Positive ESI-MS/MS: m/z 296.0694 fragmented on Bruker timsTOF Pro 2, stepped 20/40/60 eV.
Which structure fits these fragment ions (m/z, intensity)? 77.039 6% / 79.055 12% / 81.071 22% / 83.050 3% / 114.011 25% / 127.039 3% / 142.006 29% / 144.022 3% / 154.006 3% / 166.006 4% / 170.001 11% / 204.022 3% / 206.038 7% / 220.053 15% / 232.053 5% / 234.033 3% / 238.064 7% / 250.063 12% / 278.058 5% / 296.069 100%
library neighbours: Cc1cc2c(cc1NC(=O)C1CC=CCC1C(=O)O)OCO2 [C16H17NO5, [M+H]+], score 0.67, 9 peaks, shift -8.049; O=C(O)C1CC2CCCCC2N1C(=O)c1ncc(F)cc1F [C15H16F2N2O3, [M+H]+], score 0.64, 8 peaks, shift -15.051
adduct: [M+H-H2O]+
formula: C14H16ClNO5
fragments: 142.006 C6H5ClNO+, 114.011 C5H5ClN+, 81.071 C6H9+
diagnostic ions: 77.039 = phenyl
rdbe: 7
smiles: C(C(=O)O)C1(C(=O)Nc2cccc(Cl)c2O)CCOCC1
